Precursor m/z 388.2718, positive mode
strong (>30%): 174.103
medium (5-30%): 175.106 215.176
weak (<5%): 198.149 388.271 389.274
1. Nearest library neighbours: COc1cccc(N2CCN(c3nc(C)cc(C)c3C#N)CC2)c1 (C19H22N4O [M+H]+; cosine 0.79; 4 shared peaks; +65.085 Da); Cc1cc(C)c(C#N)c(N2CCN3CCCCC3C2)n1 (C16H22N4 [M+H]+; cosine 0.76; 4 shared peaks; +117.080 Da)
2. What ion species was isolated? [M+H]+
3. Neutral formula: C21H33N5O2
4. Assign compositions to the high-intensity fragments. 215.176 C11H23N2O2+; 174.103 C10H12N3+
5. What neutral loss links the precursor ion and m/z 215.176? C10H11N3
6. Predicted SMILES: CCOC1CC(CNC(C)c2cnc3cc(C)nn3c2C)(N2CCOCC2)C1
7. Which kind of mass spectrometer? Bruker timsTOF Pro 2
8. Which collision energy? 20 eV
9. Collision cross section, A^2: 197.4
